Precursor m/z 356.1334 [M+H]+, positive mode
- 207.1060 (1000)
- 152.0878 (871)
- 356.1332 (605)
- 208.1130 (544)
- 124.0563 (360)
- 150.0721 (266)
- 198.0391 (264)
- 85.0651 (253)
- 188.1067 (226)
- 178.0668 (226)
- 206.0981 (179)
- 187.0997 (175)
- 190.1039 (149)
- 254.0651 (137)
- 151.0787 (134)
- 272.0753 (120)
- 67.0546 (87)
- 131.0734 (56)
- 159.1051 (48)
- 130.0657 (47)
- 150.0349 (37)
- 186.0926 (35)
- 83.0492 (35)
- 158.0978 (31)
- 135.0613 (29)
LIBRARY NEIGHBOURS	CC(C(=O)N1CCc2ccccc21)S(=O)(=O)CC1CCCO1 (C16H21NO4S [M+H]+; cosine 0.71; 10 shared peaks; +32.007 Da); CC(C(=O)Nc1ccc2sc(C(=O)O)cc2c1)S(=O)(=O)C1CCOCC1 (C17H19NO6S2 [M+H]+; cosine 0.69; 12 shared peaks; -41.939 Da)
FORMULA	C17H22FNO4S
FRAGMENTS	208.1130 C12H15FNO+; 198.0391 C9H9FNOS+; 152.0878 C9H11FN+; 150.0721 C9H9FN+; 124.0563 C7H7FN+
SMILES	CC(C(=O)N1CCCc2cccc(F)c21)S(=O)(=O)C1CCOCC1
INSTRUMENT	Bruker timsTOF Pro 2
COLLISION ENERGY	20/40/60 eV combined
CCS	173.2
